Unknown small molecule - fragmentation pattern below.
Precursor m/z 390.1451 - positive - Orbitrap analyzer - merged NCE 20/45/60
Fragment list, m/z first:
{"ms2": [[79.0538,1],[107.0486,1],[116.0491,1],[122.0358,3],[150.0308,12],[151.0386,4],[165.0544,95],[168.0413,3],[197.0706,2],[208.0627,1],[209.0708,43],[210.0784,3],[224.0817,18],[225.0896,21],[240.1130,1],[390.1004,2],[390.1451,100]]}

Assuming [M+H]+, what neutral mass results? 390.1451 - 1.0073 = 389.1378 Da.
Entry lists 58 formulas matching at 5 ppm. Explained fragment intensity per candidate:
C22H19N3O4 +0.7 ppm, 100%
C12H17F2N9O4 +1.7 ppm, 100%
C19H20FN3O5 -2.2 ppm, 100%
C17H20ClN7O2 +2.9 ppm, 100%
C16H20N7O3P +3.3 ppm, 100%
Result: C22H19N3O4 (+0.7 ppm, RDBE 15). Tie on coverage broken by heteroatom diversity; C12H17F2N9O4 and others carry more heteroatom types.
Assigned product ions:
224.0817 C13H10N3O+, loss of C9H10O3
209.0708 C13H9N2O+, loss of C9H11NO3
165.0544 C9H9O3+, loss of C13H11N3O
151.0386 C8H7O3+, loss of C14H13N3O
Fragments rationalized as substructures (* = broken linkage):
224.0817 *NCc1ccc(-c2nc3ncccc3o2)cc1
209.0708 *Cc1ccc(-c2nc3ncccc3o2)cc1
165.0544 *C(=O)c1c(OC)cccc1OC
The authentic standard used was 2,6-dimethoxy-N-(4-[1,3]oxazolo[4,5-b]pyridin-2-ylbenzyl)benzamide, C22H19N3O4, SMILES COc1cccc(OC)c1C(=O)NCc1ccc(-c2nc3ncccc3o2)cc1.
